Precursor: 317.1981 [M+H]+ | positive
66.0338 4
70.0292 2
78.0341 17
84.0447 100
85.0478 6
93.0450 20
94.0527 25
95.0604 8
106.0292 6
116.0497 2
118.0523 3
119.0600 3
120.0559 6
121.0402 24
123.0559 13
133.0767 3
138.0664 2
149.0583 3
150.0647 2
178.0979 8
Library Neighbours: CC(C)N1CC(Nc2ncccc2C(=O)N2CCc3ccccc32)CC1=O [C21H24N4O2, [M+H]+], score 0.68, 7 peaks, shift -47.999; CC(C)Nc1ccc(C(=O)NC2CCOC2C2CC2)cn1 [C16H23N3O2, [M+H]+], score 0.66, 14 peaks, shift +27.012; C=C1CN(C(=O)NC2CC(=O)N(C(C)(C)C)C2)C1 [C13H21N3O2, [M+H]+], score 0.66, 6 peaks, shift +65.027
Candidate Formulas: C17H24N4O2 (+2.8 ppm), C16H29ClN2O2 (-2.9 ppm), C17H32OS2 (+4.3 ppm), C16H28O6 (+7.1 ppm), C14H28N4O2S (-7.8 ppm); 19 CHNOPSFCl formulas within 10 ppm
Formula: C17H24N4O2
Precursor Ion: C17H25N4O2+
Rdbe: 8
Smiles: c1cc(NC2CC(=O)N(C(C)(C)C)C2)ncc1C(=O)NCC=C
Instrument: Bruker timsTOF Pro 2
Collision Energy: 60 eV
Ccs: 182.8
